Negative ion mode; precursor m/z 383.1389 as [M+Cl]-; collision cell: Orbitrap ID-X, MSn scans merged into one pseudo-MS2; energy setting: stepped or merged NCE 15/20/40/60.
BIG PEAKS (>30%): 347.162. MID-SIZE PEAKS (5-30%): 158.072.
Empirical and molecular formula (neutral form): C19H20N6O. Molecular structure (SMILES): O=C(Nc1ccc(-c2cnc[nH]2)cc1)C1CCN(c2cnccn2)CC1.
